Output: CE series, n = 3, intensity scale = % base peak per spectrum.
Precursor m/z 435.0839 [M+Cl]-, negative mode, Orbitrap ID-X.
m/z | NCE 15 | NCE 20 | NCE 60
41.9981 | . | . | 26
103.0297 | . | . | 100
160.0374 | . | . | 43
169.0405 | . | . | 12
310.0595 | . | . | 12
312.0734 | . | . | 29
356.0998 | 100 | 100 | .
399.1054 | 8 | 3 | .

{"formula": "C20H15F3N4O2", "smiles": "CC(=O)C1=C(C)N(c2cccc(C(F)(F)F)c2)C(=O)NC1c1ccc(C#N)nc1"}
